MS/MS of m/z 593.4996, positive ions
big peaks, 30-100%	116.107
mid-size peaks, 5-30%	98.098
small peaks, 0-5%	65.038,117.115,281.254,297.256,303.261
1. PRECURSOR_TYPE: [2M+H]+
2. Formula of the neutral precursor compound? C17H32N2O2
3. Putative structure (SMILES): CC(C)CC1(CNC(=O)N(C)CC2CC(O)C2)CCCC1
4. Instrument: Bruker timsTOF Pro 2
5. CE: 60 eV
6. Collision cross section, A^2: 250.4
